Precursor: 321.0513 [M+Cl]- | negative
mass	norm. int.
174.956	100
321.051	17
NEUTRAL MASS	286.0826
FORMULA	C9H11FN6O4
GROUPS	alcohol, pyrimidine
SMILES	[N-]=[N+]=NC1(CO)OC(n2ccc(N)nc2=O)C(F)C1O
NAME	Azvudine
INSTRUMENT	Orbitrap ID-X
COLLISION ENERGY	NCE 20%
